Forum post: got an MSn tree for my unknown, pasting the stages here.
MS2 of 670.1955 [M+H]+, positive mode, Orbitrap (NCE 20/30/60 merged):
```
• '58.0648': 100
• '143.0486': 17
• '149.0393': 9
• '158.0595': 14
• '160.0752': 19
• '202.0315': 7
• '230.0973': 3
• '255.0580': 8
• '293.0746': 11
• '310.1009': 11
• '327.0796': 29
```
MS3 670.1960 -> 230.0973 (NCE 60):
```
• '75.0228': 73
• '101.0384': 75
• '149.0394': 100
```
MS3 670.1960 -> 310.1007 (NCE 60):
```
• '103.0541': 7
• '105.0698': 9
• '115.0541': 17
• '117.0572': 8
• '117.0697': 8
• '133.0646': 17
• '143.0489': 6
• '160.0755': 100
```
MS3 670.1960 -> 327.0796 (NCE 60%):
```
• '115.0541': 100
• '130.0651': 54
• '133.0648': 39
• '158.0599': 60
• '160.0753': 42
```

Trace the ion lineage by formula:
C35H33FN5O4S2+ -(C18H17FN2O3S)-> C17H16N3OS+
C35H33FN5O4S2+ -(C18H18FN3OS)-> C17H15N2O3S+
Formula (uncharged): C35H32FN5O4S2
Structure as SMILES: CN(C)CC#Cc1ccc(OCCCc2sc(N3CCc4cccc(C(=O)Nc5nc6ccccc6s5)c4C3)nc2C(=O)O)c(F)c1
